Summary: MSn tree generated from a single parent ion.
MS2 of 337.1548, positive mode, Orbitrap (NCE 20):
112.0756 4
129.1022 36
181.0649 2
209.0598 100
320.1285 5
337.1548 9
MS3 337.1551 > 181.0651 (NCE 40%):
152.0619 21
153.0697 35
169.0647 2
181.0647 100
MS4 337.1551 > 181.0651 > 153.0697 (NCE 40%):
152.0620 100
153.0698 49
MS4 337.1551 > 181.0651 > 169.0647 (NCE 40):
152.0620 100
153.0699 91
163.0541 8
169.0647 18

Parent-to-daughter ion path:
C20H21N2O3+ -(C7H12N2O2)-> C13H9O+ -(CO)-> C12H9+
C20H21N2O3+ -(C7H12N2O2)-> C13H9O+ -(C)-> C12H9O+
Adduct: [M+H]+
Formula: C20H20N2O3
Smiles: NC(=O)C1CCCN(C(=O)Cc2cc3c(ccc4ccccc43)o2)C1
Name: 1-(2-{naphtho[2,1-b]furan-2-yl}acetyl)piperidine-3-carboxamide
